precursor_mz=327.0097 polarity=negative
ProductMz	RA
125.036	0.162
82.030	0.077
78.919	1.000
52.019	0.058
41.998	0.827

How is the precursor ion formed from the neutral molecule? [M-H]-. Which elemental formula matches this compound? C11H13BrN4O3. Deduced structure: Cn1cc(Br)cc(NC(=O)NC2(C(N)=O)CC2)c1=O. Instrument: Orbitrap ID-X. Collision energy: NCE 60.
